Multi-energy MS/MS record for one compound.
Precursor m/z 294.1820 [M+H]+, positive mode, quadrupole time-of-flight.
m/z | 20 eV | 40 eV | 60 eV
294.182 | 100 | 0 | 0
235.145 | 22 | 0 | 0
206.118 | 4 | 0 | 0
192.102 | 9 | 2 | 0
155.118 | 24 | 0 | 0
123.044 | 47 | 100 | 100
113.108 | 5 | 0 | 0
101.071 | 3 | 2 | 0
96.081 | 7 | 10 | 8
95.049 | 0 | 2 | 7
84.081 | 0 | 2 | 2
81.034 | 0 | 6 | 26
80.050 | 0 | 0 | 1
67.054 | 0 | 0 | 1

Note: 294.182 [C15H24N3O3+] is the top peak at low CE, replaced by 123.044 [C7H7O2+] once the energy is high.
formula: C15H23N3O3
smiles: CNC(=O)CN1CCC(NC(=O)c2cc(C)oc2C)CC1
